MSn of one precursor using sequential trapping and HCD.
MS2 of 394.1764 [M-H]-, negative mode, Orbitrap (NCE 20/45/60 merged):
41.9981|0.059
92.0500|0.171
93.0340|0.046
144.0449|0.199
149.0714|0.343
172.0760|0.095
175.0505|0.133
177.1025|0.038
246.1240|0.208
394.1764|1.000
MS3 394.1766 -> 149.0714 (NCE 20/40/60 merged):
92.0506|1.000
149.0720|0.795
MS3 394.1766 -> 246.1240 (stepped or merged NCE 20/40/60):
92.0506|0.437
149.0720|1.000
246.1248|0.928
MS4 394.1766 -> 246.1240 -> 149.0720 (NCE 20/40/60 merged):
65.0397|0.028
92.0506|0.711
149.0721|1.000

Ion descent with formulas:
C22H24N3O4- -(C14H15NO3)-> C8H9N2O-
C22H24N3O4- -(C9H8O2)-> C13H16N3O2- -(C5H7NO)-> C8H9N2O-
Determine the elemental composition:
C22H25N3O4
Structure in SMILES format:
CCOc1ccccc1C(=O)N1CCCC1C(=O)Nc1cccc(C(=O)NC)c1
